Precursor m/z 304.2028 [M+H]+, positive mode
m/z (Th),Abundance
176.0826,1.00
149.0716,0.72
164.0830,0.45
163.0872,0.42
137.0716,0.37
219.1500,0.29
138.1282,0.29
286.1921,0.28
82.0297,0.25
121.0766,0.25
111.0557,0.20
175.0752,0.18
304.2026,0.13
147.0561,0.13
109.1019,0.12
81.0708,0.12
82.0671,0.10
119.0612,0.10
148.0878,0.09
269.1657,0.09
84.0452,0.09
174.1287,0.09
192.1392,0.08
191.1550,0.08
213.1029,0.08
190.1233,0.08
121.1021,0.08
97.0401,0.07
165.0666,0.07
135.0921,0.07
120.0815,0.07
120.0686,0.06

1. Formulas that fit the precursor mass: C17H25N3O2 (+2.8 ppm), C16H30ClNO2 (-3.2 ppm), C12H26ClN7 (+5.6 ppm), C10H22FN9O (+7.9 ppm), C14H29N3O2S (-8.3 ppm); 11 CHNOPSFCl formulas within 10 ppm
2. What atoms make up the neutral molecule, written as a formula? C17H25N3O2
3. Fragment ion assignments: 176.0826 C9H10N3O+, 164.0830 C8H10N3O+, 149.0716 C8H9N2O+
4. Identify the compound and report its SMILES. CC1(C)CCC(O)(CNC(=O)c2cnc(C3CC3)nc2)CC1
5. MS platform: Bruker timsTOF Pro 2
6. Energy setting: 40 eV
7. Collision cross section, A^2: 186.6
